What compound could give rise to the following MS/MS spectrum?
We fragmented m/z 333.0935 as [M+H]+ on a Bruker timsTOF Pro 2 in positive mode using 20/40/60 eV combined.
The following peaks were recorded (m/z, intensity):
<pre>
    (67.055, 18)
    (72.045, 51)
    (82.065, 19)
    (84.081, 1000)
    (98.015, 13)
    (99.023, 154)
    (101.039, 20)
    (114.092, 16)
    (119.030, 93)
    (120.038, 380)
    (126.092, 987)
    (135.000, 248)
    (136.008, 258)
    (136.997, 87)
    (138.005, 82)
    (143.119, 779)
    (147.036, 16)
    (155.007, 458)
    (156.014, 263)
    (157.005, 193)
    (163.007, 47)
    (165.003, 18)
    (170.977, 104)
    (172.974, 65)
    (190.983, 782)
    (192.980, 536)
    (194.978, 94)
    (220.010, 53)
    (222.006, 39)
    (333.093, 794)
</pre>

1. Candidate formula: C15H19Cl2FN2O
2. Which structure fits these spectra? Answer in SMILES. CC(=O)N1CCC(NC(C)c2c(Cl)ccc(F)c2Cl)CC1
